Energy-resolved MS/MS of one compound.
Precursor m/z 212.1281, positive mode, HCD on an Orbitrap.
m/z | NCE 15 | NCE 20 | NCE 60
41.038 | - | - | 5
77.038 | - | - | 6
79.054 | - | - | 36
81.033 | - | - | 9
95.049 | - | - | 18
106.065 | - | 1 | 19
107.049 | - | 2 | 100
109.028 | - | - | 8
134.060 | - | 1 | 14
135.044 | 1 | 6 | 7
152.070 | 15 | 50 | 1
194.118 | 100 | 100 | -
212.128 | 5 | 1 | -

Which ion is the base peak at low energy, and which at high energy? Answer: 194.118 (C11H16NO2+) and 107.049 (C7H7O+), respectively.
1. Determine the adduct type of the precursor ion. [M+H]+
2. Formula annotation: C11H17NO3
3. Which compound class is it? Benzenoids > Phenols > Benzenediols
4. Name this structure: Isoproterenol
5. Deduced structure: CC(C)NCC(O)c1ccc(O)c(O)c1
